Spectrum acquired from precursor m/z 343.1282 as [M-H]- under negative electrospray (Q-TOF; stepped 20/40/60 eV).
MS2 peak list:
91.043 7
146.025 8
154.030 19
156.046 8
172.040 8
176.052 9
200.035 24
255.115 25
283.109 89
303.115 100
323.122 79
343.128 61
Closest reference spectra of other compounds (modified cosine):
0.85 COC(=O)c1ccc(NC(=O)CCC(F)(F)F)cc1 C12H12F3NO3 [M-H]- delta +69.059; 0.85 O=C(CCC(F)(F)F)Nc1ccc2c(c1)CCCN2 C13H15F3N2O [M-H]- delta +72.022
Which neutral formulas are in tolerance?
C16H19F3N2O3 (+2.0 ppm), C11H22F2N4O4S (+7.2 ppm), C11H26ClN4O4P (-7.4 ppm); 72 CHNOPSFCl formulas within 10 ppm
What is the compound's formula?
C16H19F3N2O3
Parent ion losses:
FH (hydrogen fluoride) to 323.122
How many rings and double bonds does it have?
7
Canonical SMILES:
c1(NC(=O)CCC(F)(F)F)ccc(C(=O)OC2CCNCC2)cc1
